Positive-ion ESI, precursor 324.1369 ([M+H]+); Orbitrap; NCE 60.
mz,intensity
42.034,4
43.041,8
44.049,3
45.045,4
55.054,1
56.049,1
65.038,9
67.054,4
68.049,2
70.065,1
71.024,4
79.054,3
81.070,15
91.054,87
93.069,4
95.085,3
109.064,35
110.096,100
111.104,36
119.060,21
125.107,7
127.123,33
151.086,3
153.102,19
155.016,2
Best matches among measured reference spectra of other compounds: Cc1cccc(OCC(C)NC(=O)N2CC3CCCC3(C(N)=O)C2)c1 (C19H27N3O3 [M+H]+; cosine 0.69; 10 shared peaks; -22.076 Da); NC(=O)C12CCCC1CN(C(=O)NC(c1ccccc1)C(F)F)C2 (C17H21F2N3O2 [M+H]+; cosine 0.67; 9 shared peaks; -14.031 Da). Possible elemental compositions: C15H21N3O3S (-2.3 ppm), C13H15F2N7O (-3.1 ppm), C15H24ClF2NS (+3.2 ppm), C15H18F5NO (-3.8 ppm); 19 CHNOPSFCl formulas within 5 ppm. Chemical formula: C15H21N3O3S. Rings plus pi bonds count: 7. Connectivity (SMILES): Cc1ccc(S(=O)(=O)NC(=O)NN2CC3CCCC3C2)cc1. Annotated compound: gliclazide.
